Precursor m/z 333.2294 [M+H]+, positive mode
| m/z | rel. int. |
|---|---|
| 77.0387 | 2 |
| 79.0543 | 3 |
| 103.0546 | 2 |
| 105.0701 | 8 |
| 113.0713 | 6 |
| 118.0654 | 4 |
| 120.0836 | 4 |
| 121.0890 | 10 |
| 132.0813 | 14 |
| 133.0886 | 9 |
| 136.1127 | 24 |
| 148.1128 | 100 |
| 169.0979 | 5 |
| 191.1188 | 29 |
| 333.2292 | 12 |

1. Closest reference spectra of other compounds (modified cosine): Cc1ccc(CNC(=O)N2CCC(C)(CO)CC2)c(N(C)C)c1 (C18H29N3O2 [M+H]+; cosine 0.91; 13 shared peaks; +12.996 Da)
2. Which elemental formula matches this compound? C18H28N4O2
3. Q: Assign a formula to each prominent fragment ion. 191.1188 C11H15N2O+, 148.1128 C10H14N+, 136.1127 C9H14N+, 133.0886 C9H11N+, 132.0813 C9H10N+, 121.0890 C8H11N+, 113.0713 C5H9N2O+, 105.0701 C8H9+
4. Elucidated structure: CN(C)c1cc(C)ccc1CNC(=O)NC1CCN(C(=O)CC)C1
5. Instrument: Bruker timsTOF Pro 2
6. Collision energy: 20/40/60 eV combined
7. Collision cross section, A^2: 177.9
